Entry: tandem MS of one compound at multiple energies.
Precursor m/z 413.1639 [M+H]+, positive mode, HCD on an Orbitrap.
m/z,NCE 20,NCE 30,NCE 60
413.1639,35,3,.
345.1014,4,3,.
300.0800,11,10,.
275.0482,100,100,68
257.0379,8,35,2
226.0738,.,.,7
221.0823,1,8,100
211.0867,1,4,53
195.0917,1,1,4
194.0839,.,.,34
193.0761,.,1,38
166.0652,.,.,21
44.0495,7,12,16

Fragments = 300.0800 C15H14N3O2S+; 257.0379 C13H9N2O2S+; 193.0761 C13H9N2+; 44.0495 C2H6N+
Formula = C21H24N4O3S
Class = Phenylbenzimidazoles
Smiles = CN(CC(=O)NC1CCCC1)S(=O)(=O)c1ccc2nc(-c3ccccc3)[nH]c2c1
Name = N-CYCLOPENTYL-2-(N-METHYL2-PHENYL-1H-1,3-BENZODIAZOLE-5-SULFONAMIDO)ACETAMIDE
